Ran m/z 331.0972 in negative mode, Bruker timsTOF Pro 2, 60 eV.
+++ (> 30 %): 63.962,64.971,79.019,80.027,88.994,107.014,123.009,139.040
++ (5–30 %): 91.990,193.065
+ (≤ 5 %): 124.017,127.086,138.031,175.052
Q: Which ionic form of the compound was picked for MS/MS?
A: [M-H]-
Q: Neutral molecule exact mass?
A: 332.1042
Q: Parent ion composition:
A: C13H19N2O6S-
Q: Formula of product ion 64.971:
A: HO2S-
Q: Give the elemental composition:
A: C13H20N2O6S
Q: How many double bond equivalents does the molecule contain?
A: 5
Q: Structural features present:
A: ester; methoxy; tertiary amine; sulfonamide; morpholine; furan
Q: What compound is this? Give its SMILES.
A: COC(=O)c1cc(S(=O)(=O)NCCN2CCOCC2)c(C)o1
